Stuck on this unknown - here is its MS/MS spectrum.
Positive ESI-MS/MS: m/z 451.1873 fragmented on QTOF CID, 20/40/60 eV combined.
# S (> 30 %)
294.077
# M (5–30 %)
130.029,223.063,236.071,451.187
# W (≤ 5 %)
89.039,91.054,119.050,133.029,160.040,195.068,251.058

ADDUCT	[M+H]+
FRAGMENTS	294.077 C17H12NO4+; 236.071 C15H10NO2+; 130.029 C8H4NO+
FORMULA	C25H26N2O6
GROUPS	ester; amide; imide; methoxy; benzene ring; piperidine
SMILES	CCOC(=O)C1CCCN(C(=O)c2cc(CN3C(=O)c4ccccc4C3=O)ccc2OC)C1
